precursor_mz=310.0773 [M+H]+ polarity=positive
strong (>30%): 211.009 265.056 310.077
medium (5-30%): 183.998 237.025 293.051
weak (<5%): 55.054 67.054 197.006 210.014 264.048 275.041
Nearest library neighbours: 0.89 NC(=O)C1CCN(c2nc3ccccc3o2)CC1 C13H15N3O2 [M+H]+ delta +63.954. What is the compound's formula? C14H16ClN3OS. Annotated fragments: 293.051 C14H14ClN2OS+; 265.056 C13H14ClN2S+; 237.025 C11H10ClN2S+; 211.009 C9H8ClN2S+; 183.998 C8H7ClNS+; 55.054 C4H7+. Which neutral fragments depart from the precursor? H3N (ammonia) to 293.051, CH3NO (formamide (or NH3 + CO)) to 265.056. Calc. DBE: 8. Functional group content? amide, benzene ring, piperidine, thiazole, aryl chloride. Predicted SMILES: O=C(N)C1CCN(c2nc3c(C)cc(Cl)cc3s2)CC1. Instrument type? Orbitrap ID-X. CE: stepped or merged NCE 20/45/60.
